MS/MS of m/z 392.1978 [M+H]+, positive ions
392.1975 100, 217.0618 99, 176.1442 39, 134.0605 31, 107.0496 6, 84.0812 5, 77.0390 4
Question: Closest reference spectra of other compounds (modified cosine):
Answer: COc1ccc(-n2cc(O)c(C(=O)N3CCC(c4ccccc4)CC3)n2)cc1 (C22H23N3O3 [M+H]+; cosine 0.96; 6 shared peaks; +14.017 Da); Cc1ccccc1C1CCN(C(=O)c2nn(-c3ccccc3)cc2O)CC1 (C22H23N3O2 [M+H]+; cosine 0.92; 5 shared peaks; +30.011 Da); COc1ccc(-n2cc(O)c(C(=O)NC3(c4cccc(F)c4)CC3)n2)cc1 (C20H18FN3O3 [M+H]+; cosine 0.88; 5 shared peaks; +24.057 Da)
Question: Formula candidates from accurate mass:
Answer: C23H25N3O3 (+2.4 ppm), C14H30N7O2PS (-3.6 ppm), C18H26ClN7O (+4.6 ppm), C13H31FN3O7P (+5.5 ppm); 78 CHNOPSFCl formulas within 10 ppm
Question: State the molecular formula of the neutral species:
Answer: C23H25N3O3
Question: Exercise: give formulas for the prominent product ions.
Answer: 217.0618 C11H9N2O3+, 176.1442 C12H18N+, 107.0496 C7H7O+, 84.0812 C5H10N+, 77.0390 C6H5+
Question: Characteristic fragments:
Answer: 84.0812 = tetrahydropyridinium (piperidine type), 77.0390 = phenyl
Question: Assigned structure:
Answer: COc1ccc(-n2cc(O)c(C(=O)N3CCC(c4ccccc4C)CC3)n2)cc1
Question: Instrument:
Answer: Bruker timsTOF Pro 2
Question: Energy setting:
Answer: stepped 20/40/60 eV
Question: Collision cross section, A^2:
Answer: 205.1
